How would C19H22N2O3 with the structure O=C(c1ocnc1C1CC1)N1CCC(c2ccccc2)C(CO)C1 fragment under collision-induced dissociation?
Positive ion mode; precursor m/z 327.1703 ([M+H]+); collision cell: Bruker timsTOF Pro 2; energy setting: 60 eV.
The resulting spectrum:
pk 80.050 100
pk 81.033 32
pk 91.055 22
pk 108.045 64
pk 115.055 15
pk 128.062 17
pk 129.070 14
pk 136.040 13
Collision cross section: 178.8
